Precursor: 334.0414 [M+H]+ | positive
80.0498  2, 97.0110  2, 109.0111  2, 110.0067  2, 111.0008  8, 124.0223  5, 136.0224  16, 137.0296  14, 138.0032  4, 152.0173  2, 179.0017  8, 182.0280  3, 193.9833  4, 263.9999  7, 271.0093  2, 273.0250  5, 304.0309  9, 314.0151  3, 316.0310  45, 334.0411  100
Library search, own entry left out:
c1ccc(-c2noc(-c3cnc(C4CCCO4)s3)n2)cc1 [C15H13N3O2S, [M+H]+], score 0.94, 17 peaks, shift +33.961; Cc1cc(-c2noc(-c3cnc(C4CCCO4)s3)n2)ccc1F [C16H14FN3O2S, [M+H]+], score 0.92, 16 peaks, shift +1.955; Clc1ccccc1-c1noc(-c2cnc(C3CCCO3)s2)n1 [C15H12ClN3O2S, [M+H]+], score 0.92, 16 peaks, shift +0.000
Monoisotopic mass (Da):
333.0339
Best-fit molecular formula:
C15H12ClN3O2S
Give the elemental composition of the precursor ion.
C15H13ClN3O2S+
Formula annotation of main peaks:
316.0310 C15H11ClN3OS+, 137.0296 C7H7NS+, 136.0224 C7H6NS+
Present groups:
benzene ring, thiazole, aryl chloride
Suggested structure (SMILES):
Clc1cccc(-c2noc(-c3cnc(C4CCCO4)s3)n2)c1
Which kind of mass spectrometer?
Bruker timsTOF Pro 2
CE:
stepped 20/40/60 eV
Collision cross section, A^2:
182.0
